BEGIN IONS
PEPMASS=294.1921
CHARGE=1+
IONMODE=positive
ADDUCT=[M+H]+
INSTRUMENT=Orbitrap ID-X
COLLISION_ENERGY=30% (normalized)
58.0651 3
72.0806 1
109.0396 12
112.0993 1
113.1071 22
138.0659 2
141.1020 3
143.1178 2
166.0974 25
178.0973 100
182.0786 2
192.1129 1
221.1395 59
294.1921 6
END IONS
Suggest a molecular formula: C14H23N5O2
In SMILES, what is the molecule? CCNC(=O)CN1CCCN(C(=O)c2ccnn2C)CC1
